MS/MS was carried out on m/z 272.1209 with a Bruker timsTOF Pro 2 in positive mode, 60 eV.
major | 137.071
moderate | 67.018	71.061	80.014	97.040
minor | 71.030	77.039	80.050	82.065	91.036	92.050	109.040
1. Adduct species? [M+H]+
2. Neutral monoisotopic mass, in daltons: 271.1132
3. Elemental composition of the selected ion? C12H16F2N3O2+
4. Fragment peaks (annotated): 137.071 C7H9N2O+, 109.040 C5H5N2O+, 97.040 C4H5N2O+, 91.036 C4H5F2+
5. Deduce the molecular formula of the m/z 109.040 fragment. C5H5N2O+
6. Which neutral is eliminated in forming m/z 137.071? C5H7F2NO
7. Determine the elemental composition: C12H15F2N3O2
8. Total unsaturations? 6
9. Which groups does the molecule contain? amide, pyrazole
10. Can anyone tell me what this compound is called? (1S,2S)-2-(difluoromethyl)-N-({5H,6H,7H-pyrazolo[3,2-b][1,3]oxazin-2-yl}methyl)cyclopropane-1-carboxamide
11. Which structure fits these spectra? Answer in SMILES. n12nc(CNC(=O)C3CC3C(F)F)cc1OCCC2
